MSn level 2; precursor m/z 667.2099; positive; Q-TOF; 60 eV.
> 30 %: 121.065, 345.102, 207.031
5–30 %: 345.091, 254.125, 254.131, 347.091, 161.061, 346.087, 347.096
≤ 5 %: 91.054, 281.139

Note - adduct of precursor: [2M+Na]+
Give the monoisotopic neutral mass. 322.1100
Molecular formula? C14H18N4O3S
Top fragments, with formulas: 207.031 C6H8N4NaOS+, 121.065 C8H9O+, 91.054 C7H7+
Are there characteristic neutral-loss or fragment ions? 91.054 = benzyl/tropylium
Structure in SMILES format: COc1cccc(CS(=O)(=O)NC2CCCn3ncnc32)c1
